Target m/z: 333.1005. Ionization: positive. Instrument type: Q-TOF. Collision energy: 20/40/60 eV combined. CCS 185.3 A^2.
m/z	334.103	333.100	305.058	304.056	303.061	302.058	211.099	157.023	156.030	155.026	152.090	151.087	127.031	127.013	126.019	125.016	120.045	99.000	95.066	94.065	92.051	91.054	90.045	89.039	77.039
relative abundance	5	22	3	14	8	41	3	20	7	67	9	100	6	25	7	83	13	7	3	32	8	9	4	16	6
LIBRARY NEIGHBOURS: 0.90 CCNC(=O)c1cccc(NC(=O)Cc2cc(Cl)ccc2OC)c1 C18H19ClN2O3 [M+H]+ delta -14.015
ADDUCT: [M+H]+
NEUTRAL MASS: 332.0928
FORMULA: C17H17ClN2O3
SMILES: CNC(=O)c1cccc(NC(=O)Cc2cc(Cl)ccc2OC)c1
